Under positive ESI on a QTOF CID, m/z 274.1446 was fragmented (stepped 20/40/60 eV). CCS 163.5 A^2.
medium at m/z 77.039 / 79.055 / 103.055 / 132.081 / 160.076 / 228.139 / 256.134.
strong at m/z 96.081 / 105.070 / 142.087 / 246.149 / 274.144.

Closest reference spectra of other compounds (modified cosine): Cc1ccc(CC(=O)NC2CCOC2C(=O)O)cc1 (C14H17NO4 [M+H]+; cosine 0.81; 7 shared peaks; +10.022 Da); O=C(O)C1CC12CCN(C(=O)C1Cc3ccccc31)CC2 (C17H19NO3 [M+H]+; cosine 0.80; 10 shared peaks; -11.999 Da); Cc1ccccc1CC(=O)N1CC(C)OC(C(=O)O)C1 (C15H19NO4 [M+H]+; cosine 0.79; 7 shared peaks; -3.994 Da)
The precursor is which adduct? [M+H]+
Candidate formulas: C16H19NO3 (+3.0 ppm), C10H21F2NO5 (-5.3 ppm), C14H16FN5 (-6.0 ppm); 14 CHNOPSFCl formulas within 10 ppm
Chemical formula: C16H19NO3
Annotate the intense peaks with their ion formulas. 246.149 C15H20NO2+; 142.087 C7H12NO2+; 105.070 C8H9+
Top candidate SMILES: CC1CC(C(=O)O)CCN1C(=O)C1Cc2ccccc21
